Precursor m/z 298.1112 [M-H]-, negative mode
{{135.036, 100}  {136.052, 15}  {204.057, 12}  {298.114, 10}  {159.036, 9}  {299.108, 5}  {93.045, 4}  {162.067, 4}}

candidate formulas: C15H14FN5O (+0.8 ppm), C9H19ClFN5O3 (+8.1 ppm), C8H19FN5O4P (+8.7 ppm); 29 CHNOPSFCl formulas within 10 ppm
formula: C15H14FN5O
groups: amide, aniline nitrogen, nitrile, benzene ring, piperazine, pyrazole, aryl fluoride
smiles: N#Cc1c(F)cccc1N1CCN(C(=O)c2cc[nH]n2)CC1
instrument: Bruker timsTOF Pro 2
collision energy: 20/40/60 eV combined
ccs: 178.5
